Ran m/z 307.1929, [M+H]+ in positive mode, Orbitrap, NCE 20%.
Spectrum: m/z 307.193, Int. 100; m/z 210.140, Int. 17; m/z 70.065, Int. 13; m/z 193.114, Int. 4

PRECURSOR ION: C16H24FN4O+
FORMULA: C16H23FN4O
RDBE: 7
SMILES: O=C(NCC1CCCN(c2ccc(F)cn2)C1)C1CCCN1
